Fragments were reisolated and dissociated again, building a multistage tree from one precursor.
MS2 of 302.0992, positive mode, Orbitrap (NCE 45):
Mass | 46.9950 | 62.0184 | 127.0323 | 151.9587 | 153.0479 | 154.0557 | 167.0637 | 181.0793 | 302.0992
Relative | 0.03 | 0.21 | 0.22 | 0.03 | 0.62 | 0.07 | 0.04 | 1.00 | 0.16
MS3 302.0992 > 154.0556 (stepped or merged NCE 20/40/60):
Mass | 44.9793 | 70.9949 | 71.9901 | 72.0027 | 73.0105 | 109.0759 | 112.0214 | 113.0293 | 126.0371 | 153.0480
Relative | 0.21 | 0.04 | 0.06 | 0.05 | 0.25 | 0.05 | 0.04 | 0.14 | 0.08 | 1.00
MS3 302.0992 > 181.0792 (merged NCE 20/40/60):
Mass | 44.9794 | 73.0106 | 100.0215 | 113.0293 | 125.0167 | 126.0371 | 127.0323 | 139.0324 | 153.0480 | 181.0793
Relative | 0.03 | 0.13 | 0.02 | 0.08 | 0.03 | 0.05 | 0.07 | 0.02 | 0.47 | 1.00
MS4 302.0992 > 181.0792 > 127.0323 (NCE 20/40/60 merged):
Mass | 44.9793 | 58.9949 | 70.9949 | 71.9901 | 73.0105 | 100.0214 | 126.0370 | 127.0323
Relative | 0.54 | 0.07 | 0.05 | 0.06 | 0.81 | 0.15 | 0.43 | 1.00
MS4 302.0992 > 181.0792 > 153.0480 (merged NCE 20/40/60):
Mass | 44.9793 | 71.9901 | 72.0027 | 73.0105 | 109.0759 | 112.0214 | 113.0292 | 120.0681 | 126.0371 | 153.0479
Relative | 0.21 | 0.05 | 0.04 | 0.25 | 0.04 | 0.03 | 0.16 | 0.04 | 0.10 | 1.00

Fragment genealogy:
C12H20N3O2S2+ -(C5H10NO2S)-> C7H10N2S+
C12H20N3O2S2+ -(C3H7NO2S)-> C9H13N2S+ -(C4H6)-> C5H7N2S+
C12H20N3O2S2+ -(C3H7NO2S)-> C9H13N2S+ -(C2H4)-> C7H9N2S+
Q: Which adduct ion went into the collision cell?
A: [M+H]+
Q: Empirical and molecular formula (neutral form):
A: C12H19N3O2S2
Q: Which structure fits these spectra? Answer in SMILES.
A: c1(C)cnc(N2CCCC(NS(=O)(=O)C3CC3)C2)s1
